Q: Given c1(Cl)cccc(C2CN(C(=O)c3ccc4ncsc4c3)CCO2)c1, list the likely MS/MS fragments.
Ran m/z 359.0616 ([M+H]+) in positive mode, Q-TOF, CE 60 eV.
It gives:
mz,intensity,formula
90.0347,7,
106.9958,6,
134.0068,100,C7H4NS+
162.0039,51,
236.0535,4,
CCS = 187.6
